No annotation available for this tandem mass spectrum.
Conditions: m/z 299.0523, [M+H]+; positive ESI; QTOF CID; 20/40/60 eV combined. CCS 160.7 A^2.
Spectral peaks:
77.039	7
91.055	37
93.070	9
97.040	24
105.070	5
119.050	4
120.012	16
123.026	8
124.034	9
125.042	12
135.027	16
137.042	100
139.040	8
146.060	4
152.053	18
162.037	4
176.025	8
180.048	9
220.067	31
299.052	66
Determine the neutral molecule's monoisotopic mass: 298.0446. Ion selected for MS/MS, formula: C12H15N2O3S2+. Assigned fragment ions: 220.067 C11H12N2OS+, 137.042 C8H9S+, 135.027 C8H7S+, 97.040 C4H5N2O+, 91.055 C7H7+. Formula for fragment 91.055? C7H7+. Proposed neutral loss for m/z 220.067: CH3O2S. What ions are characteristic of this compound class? 77.039 = phenyl. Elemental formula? C12H14N2O3S2. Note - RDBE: 7. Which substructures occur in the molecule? thioether; benzene ring. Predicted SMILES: Cc1cccc(SCc2nc(CS(C)(=O)=O)no2)c1.
